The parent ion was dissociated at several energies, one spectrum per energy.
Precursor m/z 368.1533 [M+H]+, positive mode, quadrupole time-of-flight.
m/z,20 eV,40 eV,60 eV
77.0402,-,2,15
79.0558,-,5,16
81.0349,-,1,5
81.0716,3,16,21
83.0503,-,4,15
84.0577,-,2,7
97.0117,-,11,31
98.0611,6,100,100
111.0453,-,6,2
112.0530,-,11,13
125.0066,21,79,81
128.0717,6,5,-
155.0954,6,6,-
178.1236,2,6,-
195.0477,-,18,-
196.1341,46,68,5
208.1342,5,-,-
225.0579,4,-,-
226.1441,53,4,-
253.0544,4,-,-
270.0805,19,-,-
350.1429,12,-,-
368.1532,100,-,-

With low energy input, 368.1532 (C18H26NO5S+) is the prominent product ion; with high energy input, 98.0611 (C5H8NO+) is.
Which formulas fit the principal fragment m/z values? 350.1429 C18H24NO4S+, 270.0805 C12H16NO4S+, 226.1441 C12H20NO3+, 196.1341 C11H18NO2+, 195.0477 C10H11O2S+, 125.0066 C6H5OS+, 112.0530 C6H8O2+, 98.0611 C5H8NO+
Elemental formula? C18H25NO5S
Connectivity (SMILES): CC1(C)C(O)CC1NC(=O)C1(S(=O)(=O)c2ccccc2)CCOCC1
